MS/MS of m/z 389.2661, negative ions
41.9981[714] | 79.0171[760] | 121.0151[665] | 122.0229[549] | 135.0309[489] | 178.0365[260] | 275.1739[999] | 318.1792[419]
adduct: [M-H]-
formula: C20H34N6O2
precursor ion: C20H33N6O2-
fragments: 318.1792 C15H22N6O2-, 178.0365 C6H4N5O2-, 135.0309 C5H3N4O-, 41.9981 CNO-
diagnostic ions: 41.9981 = cyanate
smiles: CCCC(C)Oc1nc(N)c2[nH]c(=O)n(CCCCCN3CCCCC3)c2n1
instrument: Orbitrap ID-X
collision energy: NCE 60%
